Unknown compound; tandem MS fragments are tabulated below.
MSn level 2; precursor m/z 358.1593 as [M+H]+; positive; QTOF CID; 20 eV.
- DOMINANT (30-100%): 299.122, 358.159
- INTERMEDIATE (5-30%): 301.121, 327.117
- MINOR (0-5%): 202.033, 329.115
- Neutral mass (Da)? 357.1511
- Major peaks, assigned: 327.117 C18H19N2O2S+, 299.122 C17H19N2OS+, 202.033 C11H8NOS+
- What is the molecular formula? C19H23N3O2S
- Ring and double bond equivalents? 10
- Translate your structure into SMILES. c1ccc(-c2ccc(C(=O)NC3(C(=O)NC)CCCCC3)c(C)n2)s1
